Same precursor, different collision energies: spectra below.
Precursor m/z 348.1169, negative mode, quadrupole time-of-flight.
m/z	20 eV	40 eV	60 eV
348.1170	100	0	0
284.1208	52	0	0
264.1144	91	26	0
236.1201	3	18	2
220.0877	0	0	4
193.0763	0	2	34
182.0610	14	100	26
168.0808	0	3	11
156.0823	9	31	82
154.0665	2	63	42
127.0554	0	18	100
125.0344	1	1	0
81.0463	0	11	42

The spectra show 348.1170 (C17H16F2N3O3-) as the strongest signal at low energy, with 127.0554 (C10H7-) taking its place at high energy.
Q: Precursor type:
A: [M-H]-
Q: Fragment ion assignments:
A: 284.1208 C16H15FN3O-, 264.1144 C16H14N3O-, 182.0610 C12H8NO-, 156.0823 C11H10N-, 154.0665 C11H8N-, 127.0554 C10H7-, 81.0463 C4H5N2-
Q: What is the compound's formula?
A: C17H17F2N3O3
Q: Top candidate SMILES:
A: Cn1ncc(C(=O)O)c1C(=O)NCC1(c2ccccc2)CC(F)(F)C1
